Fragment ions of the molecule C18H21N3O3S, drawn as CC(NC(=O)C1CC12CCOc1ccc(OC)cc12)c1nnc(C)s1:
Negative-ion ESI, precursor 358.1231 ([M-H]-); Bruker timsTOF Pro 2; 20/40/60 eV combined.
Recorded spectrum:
m/z:159.045, height:0.20, assignment:C10H7O2-; m/z:173.061, height:0.16, assignment:C11H9O2-; m/z:174.069, height:0.84; m/z:189.092, height:0.29, assignment:C12H13O2-;
m/z:283.108, height:0.07; m/z:285.124, height:0.08; m/z:343.100, height:1.00, assignment:C17H17N3O3S-; m/z:358.123, height:0.88, assignment:C18H20N3O3S-
CCS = 190.4
